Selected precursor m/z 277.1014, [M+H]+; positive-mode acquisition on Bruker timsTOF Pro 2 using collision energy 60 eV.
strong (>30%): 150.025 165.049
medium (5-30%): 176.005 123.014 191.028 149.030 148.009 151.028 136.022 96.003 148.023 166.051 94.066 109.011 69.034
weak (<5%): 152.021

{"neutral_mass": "276.0932", "formula": "C14H16N2O2S", "smiles": "CC1OCCC1C(=O)N=c1sc2ccccc2n1C"}
